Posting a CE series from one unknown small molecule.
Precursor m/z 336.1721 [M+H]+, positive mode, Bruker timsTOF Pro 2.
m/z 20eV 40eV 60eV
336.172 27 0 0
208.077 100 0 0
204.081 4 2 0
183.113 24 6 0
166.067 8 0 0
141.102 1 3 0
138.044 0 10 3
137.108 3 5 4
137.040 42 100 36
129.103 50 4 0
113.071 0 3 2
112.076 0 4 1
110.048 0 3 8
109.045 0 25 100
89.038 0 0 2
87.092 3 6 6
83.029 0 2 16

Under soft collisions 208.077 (C11H11FNO2+) leads; under hard collisions 109.045 (C7H6F+) leads.
{"formula": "C17H22FN3O3", "smiles": "CC(=O)N1CCN(C(=O)CCNC(=O)c2cc(F)ccc2C)CC1", "name": "N-[3-(4-acetylpiperazin-1-yl)-3-oxopropyl]-5-fluoro-2-methylbenzamide"}
